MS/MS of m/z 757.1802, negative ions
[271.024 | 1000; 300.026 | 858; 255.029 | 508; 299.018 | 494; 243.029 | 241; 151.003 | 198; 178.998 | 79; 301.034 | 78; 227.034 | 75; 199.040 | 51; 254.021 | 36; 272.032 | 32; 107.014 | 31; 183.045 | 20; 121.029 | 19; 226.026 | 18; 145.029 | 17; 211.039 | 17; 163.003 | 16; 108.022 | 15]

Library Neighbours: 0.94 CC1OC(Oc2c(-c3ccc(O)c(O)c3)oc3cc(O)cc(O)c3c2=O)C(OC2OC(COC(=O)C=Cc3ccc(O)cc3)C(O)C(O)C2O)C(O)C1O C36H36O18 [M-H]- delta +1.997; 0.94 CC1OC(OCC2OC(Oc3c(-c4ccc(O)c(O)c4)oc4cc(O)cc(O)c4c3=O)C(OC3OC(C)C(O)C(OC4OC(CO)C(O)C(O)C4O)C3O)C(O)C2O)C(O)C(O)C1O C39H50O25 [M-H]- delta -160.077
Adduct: [M-H]-
Formula: C32H38O21
Diagnostic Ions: 151.003 = flavonoid A-ring RDA ion (1,3A-)
Smiles: O=c1c(OC2OC(CO)C(O)C(OC3OC(CO)C(O)C(O)C3OC3OCC(O)C(O)C3O)C2O)c(-c2ccc(O)c(O)c2)oc2cc(O)cc(O)c12
Instrument: Orbitrap ID-X
Collision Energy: NCE 60
